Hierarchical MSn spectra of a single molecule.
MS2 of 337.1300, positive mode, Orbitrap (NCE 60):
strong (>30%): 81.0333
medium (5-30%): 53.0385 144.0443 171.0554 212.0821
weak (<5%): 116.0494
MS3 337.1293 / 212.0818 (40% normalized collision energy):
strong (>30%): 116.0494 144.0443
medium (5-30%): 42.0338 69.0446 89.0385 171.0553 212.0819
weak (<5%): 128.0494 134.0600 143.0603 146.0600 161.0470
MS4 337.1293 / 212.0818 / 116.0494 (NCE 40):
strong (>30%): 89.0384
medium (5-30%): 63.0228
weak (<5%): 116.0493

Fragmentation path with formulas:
C18H17N4O3+, minus C6H7NO2 gives C12H10N3O+, minus C4H4N2O gives C8H6N+
adduct: [M+H]+
formula: C18H16N4O3
smiles: c1coc(CNC(=O)Cn2c(-c3nnc(C)o3)cc3ccccc32)c1
